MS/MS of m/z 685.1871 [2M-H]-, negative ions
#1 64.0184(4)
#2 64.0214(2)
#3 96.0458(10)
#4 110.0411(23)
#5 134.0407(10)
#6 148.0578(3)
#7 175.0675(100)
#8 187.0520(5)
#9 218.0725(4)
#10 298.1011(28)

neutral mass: 343.0968
formula: C17H14FN3O4
smiles: Cc1c(C(=O)NCc2ccc(C(=O)O)o2)cnn1-c1ccc(F)cc1
name: 5-({[1-(4-fluorophenyl)-5-methyl-1H-pyrazol-4-yl]formamido}methyl)furan-2-carboxylic acid
instrument: Bruker timsTOF Pro 2
collision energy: 60 eV
ccs: 248.1
